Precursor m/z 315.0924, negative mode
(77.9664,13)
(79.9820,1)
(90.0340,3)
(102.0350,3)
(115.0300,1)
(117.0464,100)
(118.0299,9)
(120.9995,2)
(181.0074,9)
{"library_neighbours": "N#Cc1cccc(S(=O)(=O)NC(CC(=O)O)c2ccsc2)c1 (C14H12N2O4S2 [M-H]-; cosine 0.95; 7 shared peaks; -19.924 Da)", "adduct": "[M-H]-", "neutral_mass": "316.0994", "candidate_formulas": "C9H15F3N4O5 (+0.7 ppm), C15H16N4O2S (+0.9 ppm), C14H18ClFN2O3 (+2.1 ppm), C12H14F6N2O (-4.3 ppm); 59 CHNOPSFCl formulas within 10 ppm", "formula": "C15H16N4O2S", "precursor_ion": "C15H15N4O2S-", "fragments": "181.0074 C7H5N2O2S-, 117.0464 C7H5N2-, 102.0350 C7H4N-, 77.9664 NO2S-", "rdbe": "10", "smiles": "N#Cc1cccc(S(=O)(=O)NCc2cnn3c2CCCC3)c1", "instrument": "Bruker timsTOF Pro 2", "collision_energy": "60 eV", "ccs": "171.8"}
